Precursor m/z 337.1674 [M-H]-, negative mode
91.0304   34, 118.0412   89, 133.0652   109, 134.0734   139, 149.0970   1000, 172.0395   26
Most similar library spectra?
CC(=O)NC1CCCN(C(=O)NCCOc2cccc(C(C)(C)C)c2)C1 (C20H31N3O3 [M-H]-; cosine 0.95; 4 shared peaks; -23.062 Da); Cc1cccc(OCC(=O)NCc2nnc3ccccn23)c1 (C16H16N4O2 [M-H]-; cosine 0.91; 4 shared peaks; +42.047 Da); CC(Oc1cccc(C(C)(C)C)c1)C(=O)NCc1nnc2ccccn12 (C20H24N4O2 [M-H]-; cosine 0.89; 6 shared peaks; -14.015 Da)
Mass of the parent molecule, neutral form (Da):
338.1743
What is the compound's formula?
C19H22N4O2
Note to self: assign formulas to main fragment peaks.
149.0970 C10H13O-, 134.0734 C7H8N3-, 133.0652 C9H9O-
Identify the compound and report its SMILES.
Cc1ccc(C(C)C)cc1OCC(=O)NCc1nnc2ccccn12
Instrument:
Bruker timsTOF Pro 2
Which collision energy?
60 eV
Collision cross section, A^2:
180.0
